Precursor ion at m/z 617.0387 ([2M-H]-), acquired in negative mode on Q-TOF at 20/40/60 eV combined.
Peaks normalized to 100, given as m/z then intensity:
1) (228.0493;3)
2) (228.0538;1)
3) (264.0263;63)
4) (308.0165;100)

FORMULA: C14H12ClNO3S
SMILES: O=C(CCc1cccs1)Nc1ccc(Cl)c(C(=O)O)c1
